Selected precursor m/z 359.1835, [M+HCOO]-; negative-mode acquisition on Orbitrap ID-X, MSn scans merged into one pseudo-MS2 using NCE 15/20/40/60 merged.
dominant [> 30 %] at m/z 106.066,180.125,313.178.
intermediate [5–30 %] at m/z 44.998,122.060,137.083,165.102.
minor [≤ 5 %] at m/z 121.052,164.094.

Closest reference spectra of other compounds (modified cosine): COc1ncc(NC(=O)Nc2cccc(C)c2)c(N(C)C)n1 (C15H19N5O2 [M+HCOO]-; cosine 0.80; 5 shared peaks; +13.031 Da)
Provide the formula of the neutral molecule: C16H22N6O
Precursor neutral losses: CH2O2 (formic acid from the adduct) to 313.178
Propose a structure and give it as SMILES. Cc1ccccc1NC(=O)Nc1cnc(N(C)C)nc1N(C)C
